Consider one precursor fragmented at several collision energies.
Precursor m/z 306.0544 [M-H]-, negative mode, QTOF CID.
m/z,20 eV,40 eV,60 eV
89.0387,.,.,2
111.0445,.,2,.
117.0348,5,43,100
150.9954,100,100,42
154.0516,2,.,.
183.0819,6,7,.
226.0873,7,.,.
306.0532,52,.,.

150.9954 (C8H4ClO-) rules the low-energy spectrum, and 117.0348 (C8H5O-) rules the high-energy one.
{"fragments": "150.9954 C8H4ClO-, 117.0348 C8H5O-", "formula": "C15H14ClNO4", "smiles": "CC(NC(=O)c1oc2ccccc2c1Cl)(C(=O)O)C1CC1", "name": "2-[(3-chloro-1-benzofuran-2-yl)formamido]-2-cyclopropylpropanoic acid"}
